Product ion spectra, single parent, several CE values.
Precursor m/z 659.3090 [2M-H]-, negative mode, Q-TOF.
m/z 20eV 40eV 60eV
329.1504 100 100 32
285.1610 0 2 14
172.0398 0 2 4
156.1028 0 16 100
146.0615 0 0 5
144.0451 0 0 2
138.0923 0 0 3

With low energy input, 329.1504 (C18H21N2O4-) is the prominent product ion; with high energy input, 156.1028 (C8H14NO2-) is.
FRAGMENTS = 329.1504 C18H21N2O4-; 285.1610 C17H21N2O2-; 156.1028 C8H14NO2-
FORMULA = C18H22N2O4
SMILES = O=C(O)CCC1CCCCN1C(=O)CN1Cc2ccccc2C1=O
